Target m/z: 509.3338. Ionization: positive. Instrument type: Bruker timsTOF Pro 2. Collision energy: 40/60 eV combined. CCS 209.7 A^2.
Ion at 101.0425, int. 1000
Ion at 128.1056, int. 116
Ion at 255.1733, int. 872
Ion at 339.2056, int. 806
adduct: [2M+H]+
neutral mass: 254.1630
formula: C13H22N2O3
fragments: 128.1056 C7H14NO+
smiles: COCC(=O)N1CCCC(N2CCCCC2=O)C1
